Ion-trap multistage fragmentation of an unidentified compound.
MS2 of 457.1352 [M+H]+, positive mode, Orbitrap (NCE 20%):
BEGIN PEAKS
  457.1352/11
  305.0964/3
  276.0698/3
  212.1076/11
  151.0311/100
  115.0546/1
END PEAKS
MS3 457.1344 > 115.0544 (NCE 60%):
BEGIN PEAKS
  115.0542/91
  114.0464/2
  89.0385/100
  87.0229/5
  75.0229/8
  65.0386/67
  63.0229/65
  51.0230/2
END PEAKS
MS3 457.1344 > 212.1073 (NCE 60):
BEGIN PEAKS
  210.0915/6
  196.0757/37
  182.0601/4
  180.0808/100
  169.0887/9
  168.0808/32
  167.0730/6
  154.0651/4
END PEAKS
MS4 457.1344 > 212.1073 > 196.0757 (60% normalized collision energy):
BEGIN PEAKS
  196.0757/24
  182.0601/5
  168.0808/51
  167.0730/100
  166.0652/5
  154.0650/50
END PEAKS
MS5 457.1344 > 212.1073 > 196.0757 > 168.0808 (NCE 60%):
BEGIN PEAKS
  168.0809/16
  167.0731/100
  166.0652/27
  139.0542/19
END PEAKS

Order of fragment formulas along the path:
C24H26ClN2O3S+ -(C15H19ClN2O3S)-> C9H7+
Formula: C24H25ClN2O3S
Smiles: COc1ccc(S(=O)(=O)Nc2ccccc2CN(C)CC=Cc2ccc(Cl)cc2)cc1
Name: kn-92
